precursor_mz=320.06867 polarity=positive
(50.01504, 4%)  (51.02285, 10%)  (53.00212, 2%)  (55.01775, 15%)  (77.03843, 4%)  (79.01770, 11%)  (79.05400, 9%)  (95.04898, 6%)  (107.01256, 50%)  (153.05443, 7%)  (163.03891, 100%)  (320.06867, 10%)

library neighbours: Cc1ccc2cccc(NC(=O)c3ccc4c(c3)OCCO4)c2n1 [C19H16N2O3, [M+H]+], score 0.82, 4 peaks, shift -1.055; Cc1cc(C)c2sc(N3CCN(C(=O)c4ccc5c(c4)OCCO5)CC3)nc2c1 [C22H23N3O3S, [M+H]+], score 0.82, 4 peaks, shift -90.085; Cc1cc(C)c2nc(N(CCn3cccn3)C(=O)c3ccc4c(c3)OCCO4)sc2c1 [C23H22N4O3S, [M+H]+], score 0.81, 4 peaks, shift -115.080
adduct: [M+H]+
neutral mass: 319.0611
formula: C16H14ClNO4
precursor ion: C16H15ClNO4+
fragments: 163.03891 C9H7O3+; 107.01256 C6H3O2+; 95.04898 C6H7O+; 79.05400 C6H7+; 79.01770 C5H3O+; 77.03843 C6H5+
rdbe: 10
smiles: COc1ccc(Cl)cc1NC(=O)c1ccc2c(c1)OCCO2
instrument: Orbitrap ID-X, MSn scans merged into one pseudo-MS2
collision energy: stepped or merged NCE 15/20/40/60
